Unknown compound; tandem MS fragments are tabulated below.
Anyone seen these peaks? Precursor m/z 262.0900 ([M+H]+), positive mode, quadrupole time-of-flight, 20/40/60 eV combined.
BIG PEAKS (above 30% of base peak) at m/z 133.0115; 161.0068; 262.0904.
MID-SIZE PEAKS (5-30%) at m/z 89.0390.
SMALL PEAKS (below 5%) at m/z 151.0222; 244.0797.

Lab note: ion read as [M+H]+, so M = 262.0900 - 1.0073 = 261.0827 Da.
Filtering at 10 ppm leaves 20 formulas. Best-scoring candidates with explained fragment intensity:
C8H14F3NO5 +1.2 ppm, 91%
C14H15NO2S +1.4 ppm, 100%
C11H13F2NO4 +5.6 ppm, 100%
C7H12FN7OS +7.3 ppm, 100%
C14H15NO2S and C11H13F2NO4 tie on the fragments. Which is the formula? C14H15NO2S (+1.4 ppm, RDBE 8).
Reading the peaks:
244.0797 C14H14NOS+, loss of water (H2O)
161.0068 C9H5OS+, loss of C5H11NO
133.0115 C8H5S+, loss of C6H11NO2
Each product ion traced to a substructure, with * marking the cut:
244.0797 *C1CCN(C(=O)c2ccc3sccc3c2)CC1
161.0068 *C(=O)c1ccc2sccc2c1
133.0115 *c1ccc2sccc2c1
Match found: C14H15NO2S / O=C(c1ccc2sccc2c1)N1CCC(O)CC1
